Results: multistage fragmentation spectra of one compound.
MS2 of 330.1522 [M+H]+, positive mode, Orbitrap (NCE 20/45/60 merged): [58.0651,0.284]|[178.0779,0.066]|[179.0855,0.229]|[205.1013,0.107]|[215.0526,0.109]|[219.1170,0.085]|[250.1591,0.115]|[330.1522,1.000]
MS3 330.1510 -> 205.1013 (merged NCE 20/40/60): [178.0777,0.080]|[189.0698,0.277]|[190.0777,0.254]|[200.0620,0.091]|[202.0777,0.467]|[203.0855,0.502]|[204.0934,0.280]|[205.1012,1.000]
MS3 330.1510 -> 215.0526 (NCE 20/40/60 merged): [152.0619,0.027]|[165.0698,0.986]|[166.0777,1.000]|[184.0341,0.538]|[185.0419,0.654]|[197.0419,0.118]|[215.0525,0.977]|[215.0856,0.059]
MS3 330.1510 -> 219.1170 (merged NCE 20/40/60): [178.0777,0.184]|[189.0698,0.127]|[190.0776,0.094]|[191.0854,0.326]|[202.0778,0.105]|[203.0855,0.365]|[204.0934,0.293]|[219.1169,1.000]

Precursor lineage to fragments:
C19H24NO2S+ -(C3H11NO2S)-> C16H13+
C19H24NO2S+ -(C6H13NO)-> C13H11OS+
C19H24NO2S+ -(C2H9NO2S)-> C17H15+
- Formula: C19H23NO2S
- Inferred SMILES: CN(C)CCCC1c2ccccc2-c2ccccc2CS1(=O)=O
- Which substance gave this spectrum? 3-(6,6-dioxido-5,7-dihydrodibenzo[c,e]thiepin-5-yl)-N,N-dimethyl-1-propanamine
